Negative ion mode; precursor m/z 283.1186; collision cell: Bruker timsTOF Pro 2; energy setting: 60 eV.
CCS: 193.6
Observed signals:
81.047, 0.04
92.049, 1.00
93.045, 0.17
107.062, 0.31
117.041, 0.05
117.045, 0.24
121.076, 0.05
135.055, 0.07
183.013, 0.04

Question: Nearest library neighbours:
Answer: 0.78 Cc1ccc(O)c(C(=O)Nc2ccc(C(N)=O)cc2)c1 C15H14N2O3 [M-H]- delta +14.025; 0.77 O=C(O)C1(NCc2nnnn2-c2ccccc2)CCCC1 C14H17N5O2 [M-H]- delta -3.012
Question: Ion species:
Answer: [M-H]-
Question: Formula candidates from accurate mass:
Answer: C8H21FN6S2 (+2.0 ppm), C10H17ClN8 (-2.1 ppm), C15H16N4O2 (-5.1 ppm), C12H19F3O4 (+8.2 ppm), C18H20OS (+8.4 ppm); 26 CHNOPSFCl formulas within 10 ppm
Question: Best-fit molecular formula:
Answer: C15H16N4O2
Question: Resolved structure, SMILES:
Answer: NC(=O)c1ccc(NC(=O)C2CCc3nccn3C2)cc1
